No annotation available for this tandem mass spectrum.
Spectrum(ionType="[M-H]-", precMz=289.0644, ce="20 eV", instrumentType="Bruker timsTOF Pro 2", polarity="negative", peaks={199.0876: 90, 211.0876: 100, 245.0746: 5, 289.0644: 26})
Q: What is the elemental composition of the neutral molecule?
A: C14H14N2O3S
Q: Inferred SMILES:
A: O=C(NC1(C(=O)O)CCSC1)c1cccc2cc[nH]c12
